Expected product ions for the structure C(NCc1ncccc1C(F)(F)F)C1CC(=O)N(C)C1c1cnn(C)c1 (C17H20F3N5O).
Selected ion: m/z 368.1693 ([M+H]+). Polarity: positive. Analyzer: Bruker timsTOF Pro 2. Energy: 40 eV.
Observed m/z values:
SMALL (0-5%)	227.0798 [C11H10F3N2+]	149.0717 [C8H9N2O+]	149.0517	142.0470	121.0765 [C7H9N2+]	95.0610
MEDIUM (5-30%)	255.0748 [C12H10F3N2O+]	180.1138 [C9H14N3O+]	161.0717 [C9H9N2O+]	161.0450	160.0377 [C7H5F3N+]	133.0768
LARGE (30-100%)	189.0642 [C8H8F3N2+]	169.0579
CCS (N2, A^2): 182.9
